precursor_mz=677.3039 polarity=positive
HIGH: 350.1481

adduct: [2M+Na]+
formula: C18H21N3O3
precursor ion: C36H42N6NaO6+
fragments: 350.1481 C18H21N3NaO3+
rdbe: 10
instrument: Bruker timsTOF Pro 2
collision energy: stepped 20/40/60 eV
ccs: 253.8
